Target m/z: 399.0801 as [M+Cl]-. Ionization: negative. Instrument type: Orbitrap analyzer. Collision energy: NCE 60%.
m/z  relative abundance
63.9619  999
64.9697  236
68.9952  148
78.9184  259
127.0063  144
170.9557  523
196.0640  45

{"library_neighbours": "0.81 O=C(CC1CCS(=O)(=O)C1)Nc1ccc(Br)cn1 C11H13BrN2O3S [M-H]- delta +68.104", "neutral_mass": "364.1102", "candidate_formulas": "C13H27F2O3PS2 (-0.1 ppm), C17H18ClFN4O2 (+1.3 ppm), C15H17FN6O2S (-3.0 ppm); 62 CHNOPSFCl formulas within 5 ppm", "formula": "C17H18ClFN4O2"}
